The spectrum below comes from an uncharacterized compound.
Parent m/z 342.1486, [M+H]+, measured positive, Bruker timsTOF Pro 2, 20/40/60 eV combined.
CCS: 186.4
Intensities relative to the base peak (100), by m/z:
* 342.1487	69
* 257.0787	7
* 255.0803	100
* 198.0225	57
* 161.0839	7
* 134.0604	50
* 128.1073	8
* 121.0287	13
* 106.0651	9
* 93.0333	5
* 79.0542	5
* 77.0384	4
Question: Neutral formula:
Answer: C15H23N3O4S
Question: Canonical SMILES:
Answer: CNS(=O)(=O)c1ccc(C(=O)NC(C)CN2CCOCC2)cc1
